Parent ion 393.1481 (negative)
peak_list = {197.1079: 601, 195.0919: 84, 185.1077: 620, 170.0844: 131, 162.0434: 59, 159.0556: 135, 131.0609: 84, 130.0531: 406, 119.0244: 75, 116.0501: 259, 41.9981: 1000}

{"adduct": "[M+Cl]-", "formula": "C22H22N4O", "diagnostic_ions": "41.9981 = cyanate", "smiles": "c1(C#N)ccc(C(=O)N2CCC(Cc3nc4ccccc4[nH]3)CC2)c(C)c1", "instrument": "Orbitrap ID-X", "collision_energy": "NCE 60%"}
